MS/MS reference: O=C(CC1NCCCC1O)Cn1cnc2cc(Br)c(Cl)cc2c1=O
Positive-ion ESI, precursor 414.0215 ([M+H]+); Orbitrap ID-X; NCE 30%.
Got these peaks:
strong (>30%): 100.075 120.081 138.091
medium (5-30%): 95.049 121.065
weak (<5%): 110.096
